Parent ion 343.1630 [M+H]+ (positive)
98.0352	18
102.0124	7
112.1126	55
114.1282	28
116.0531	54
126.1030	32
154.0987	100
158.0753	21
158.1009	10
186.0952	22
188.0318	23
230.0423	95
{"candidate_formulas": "C12H27FN4O2S2 (-0.7 ppm), C11H23FN4O7 (+1.9 ppm), C22H24ClF (+1.9 ppm), C15H26N4OS2 (+2.7 ppm); 55 CHNOPSFCl formulas within 10 ppm", "formula": "C15H26N4OS2", "smiles": "CCC1CCCCN1C(=O)CSc1nnc(NCC(C)C)s1", "instrument": "Bruker timsTOF Pro 2", "collision_energy": "40 eV", "ccs": "187.4"}
